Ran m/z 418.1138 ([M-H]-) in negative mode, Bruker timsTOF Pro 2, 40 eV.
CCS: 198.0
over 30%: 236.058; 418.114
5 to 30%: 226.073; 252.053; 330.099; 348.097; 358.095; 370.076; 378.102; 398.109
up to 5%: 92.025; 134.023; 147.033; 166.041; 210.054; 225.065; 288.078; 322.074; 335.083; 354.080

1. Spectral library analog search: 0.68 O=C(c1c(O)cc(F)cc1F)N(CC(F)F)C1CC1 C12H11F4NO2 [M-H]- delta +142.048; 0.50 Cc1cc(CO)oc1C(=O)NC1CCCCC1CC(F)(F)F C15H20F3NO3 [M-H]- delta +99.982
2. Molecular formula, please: C19H16F3N5O3
3. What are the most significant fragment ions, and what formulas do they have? 398.109 C19H14F2N5O3-, 370.076 C17H10F2N5O3-, 236.058 C12H6N5O-
4. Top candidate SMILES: O=C(Nc1ccc(-n2ncc3c(=O)[nH]cnc32)cc1)C1C2CCC(O2)C1C(F)(F)F
